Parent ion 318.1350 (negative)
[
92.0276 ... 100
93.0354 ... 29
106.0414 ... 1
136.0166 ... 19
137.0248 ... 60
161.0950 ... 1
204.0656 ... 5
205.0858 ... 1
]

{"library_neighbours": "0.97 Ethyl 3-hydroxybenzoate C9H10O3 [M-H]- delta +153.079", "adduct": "[M-H]-", "candidate_formulas": "C17H21NO5 (+1.0 ppm), C18H17N5O (-3.2 ppm), C12H22ClN5O3 (+3.6 ppm), C15H18FN5O2 (-6.8 ppm), C15H20F3NO3 (+8.6 ppm); 37 CHNOPSFCl formulas within 10 ppm", "formula": "C17H21NO5", "fragments": "204.0656 C11H10NO3-; 93.0354 C6H5O-; 92.0276 C6H4O-", "groups": "carboxylic acid; amide; benzene ring; morpholine; prenyl", "smiles": "CC(C)=CCOc1cccc(C(=O)N2CCOCC2C(=O)O)c1", "instrument": "Bruker timsTOF Pro 2", "collision_energy": "40 eV", "ccs": "176.1"}
